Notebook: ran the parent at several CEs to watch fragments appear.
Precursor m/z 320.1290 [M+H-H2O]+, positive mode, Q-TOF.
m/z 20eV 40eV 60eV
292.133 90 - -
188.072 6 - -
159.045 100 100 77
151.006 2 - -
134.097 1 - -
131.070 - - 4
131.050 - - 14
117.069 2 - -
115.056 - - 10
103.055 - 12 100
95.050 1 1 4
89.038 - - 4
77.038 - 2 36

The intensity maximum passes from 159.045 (C10H7O2+) at low energy to 103.055 (C8H7+) at high energy.
{"fragments": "292.133 C19H18NO2+; 159.045 C10H7O2+; 131.050 C9H7O+; 103.055 C8H7+; 77.038 C6H5+", "formula": "C20H19NO4", "smiles": "Cc1c(C(=O)NCC(C)(C(=O)O)c2ccccc2)oc2ccccc12", "name": "2-methyl-3-[(3-methyl-1-benzofuran-2-yl)formamido]-2-phenylpropanoic acid"}
